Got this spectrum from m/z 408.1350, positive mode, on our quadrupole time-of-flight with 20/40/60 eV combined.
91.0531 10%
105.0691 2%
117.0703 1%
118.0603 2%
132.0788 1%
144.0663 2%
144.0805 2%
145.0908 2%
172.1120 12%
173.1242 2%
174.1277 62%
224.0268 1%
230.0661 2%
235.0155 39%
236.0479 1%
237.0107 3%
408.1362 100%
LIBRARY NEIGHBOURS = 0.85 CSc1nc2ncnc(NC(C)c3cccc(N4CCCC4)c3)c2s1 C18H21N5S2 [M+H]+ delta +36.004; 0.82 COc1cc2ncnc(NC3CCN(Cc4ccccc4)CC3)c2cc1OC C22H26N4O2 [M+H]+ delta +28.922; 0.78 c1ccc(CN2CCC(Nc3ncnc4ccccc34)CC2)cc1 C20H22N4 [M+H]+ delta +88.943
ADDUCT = [M+Na]+
FORMULA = C20H23N3O3S
PRECURSOR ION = C20H23N3NaO3S+
DIAGNOSTIC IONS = 91.0531 = benzyl/tropylium
GROUPS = aniline nitrogen, sulfonamide, benzene ring, pyrrolidine
SMILES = CC(NS(=O)(=O)Cc1noc2ccccc12)c1cccc(N2CCCC2)c1
